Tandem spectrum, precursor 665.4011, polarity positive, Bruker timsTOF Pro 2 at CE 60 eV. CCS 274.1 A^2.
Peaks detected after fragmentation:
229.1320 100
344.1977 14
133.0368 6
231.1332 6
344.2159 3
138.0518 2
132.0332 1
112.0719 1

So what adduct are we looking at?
[2M+Na]+
Assigned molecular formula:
C17H27N3O3
Give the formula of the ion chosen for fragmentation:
C34H54N6NaO6+
What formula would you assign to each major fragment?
229.1320 C12H18N2NaO+, 133.0368 C5H6N2NaO+
Equivalents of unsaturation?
6
Top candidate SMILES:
CCC(CO)NC(=O)Nc1ncccc1OCC1CCCCC1
